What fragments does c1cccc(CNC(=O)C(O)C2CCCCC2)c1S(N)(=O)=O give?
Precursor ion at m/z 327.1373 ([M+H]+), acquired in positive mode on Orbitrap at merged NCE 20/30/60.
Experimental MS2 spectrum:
```
(310.111 16) C15H20NO4S+,
(187.053 56) C7H11N2O2S+,
(170.027 100) C7H8NO2S+,
(152.016 45) C7H6NOS+,
(134.006 17),
(125.005 10) C6H5OS+,
(109.010 29) C6H5S+,
(95.085 17) C7H11+
```
